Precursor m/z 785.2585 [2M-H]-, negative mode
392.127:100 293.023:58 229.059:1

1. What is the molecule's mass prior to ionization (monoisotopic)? 393.1334
2. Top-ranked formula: C16H22F3N3O3S
3. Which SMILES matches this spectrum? CC1CCN(S(=O)(=O)NCCNC(=O)c2ccc(C(F)(F)F)cc2)CC1
4. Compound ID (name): N-(2-{[(4-methylpiperidin-1-yl)sulfonyl]amino}ethyl)-4-(trifluoromethyl)benzamide
5. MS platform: Bruker timsTOF Pro 2
6. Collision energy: 40 eV
7. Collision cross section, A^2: 263.3
